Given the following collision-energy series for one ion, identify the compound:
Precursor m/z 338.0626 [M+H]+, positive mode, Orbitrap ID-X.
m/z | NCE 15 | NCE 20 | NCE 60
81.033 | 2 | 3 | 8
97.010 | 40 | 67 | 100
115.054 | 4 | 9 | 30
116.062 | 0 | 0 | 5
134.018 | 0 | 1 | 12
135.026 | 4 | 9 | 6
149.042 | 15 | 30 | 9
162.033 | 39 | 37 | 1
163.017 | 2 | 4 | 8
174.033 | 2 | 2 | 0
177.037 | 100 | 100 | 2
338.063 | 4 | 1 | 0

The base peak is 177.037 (C10H9OS+) when the collision energy is low and 97.010 (C5H5S+) when it is high.
1. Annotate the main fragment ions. 177.037 C10H9OS+, 162.033 C4H8N3O2S+, 97.010 C5H5S+
2. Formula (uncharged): C14H15N3O3S2
3. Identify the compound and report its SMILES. Cn1cnc(S(=O)(=O)N(Cc2ccoc2)Cc2cccs2)c1
